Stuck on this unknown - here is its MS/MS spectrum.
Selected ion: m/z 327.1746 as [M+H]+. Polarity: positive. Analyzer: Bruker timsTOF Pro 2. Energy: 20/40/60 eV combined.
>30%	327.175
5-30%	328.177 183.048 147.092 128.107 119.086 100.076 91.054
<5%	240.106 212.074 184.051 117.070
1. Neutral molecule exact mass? 326.1664
2. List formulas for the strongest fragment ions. 119.086 C9H11+; 100.076 C5H10NO+; 91.054 C7H7+
3. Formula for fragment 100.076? C5H10NO+
4. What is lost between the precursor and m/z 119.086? C7H16N2O3S
5. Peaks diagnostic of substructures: 100.076 = methylene-morpholinium, 91.054 = benzyl/tropylium
6. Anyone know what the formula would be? C16H26N2O3S
7. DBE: 5
8. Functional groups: tertiary amine, sulfonamide, benzene ring, morpholine
9. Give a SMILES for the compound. CC(C)c1ccc(S(=O)(=O)NCCCN2CCOCC2)cc1
